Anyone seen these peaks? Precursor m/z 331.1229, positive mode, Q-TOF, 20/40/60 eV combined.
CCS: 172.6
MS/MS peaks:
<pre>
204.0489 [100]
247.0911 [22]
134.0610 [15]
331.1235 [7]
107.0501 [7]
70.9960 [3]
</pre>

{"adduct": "[M+H]+", "neutral_mass": "330.1150", "precursor_ion": "C16H19N4O2S+", "fragments": "247.0911 C13H15N2OS+, 204.0489 C11H10NOS+, 107.0501 C7H7O+", "formula": "C16H18N4O2S", "rdbe": "10", "groups": "methoxy; tertiary amine; benzene ring; thiazole", "smiles": "COc1ccccc1-c1nc(CN(C)Cc2noc(C)n2)cs1", "name": "{[2-(2-methoxyphenyl)-1,3-thiazol-4-yl]methyl}(methyl)[(5-methyl-1,2,4-oxadiazol-3-yl)methyl]amine"}
